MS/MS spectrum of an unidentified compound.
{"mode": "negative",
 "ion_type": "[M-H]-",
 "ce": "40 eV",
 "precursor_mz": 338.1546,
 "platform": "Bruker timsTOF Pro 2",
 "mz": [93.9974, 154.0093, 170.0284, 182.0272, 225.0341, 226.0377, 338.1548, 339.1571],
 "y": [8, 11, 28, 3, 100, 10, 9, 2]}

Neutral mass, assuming [M-H]-: 338.1546 + 1.0073 = 339.1619 Da.
A 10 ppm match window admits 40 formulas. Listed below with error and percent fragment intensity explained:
C16H25N3O3S +0.6 ppm, 92%
C10H26N7O2PS +3.7 ppm, 92%
C14H30NO4PS -4.2 ppm, 91%
C9H22FN9O2S +5.2 ppm, 92%
Equal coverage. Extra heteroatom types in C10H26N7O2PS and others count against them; C16H25N3O3S stands (+0.6 ppm, RDBE 6).
With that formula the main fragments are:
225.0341 C9H9N2O3S-, loss of C7H15N
170.0284 C7H8NO2S-, loss of C9H16N2O
93.9974 CH4NO2S-, loss of C15H20N2O
Fragment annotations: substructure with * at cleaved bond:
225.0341 *C(=O)NCc1ccc(S(=O)(=O)NC)cc1
170.0284 *c1ccc(S(=O)(=O)NC)cc1
93.9974 *S(=O)(=O)NC
Hit: 3-(cyclopentylmethyl)-3-methyl-1-{[4-(methylsulfamoyl)phenyl]methyl}urea, C16H25N3O3S, CNS(=O)(=O)c1ccc(CNC(=O)N(C)CC2CCCC2)cc1
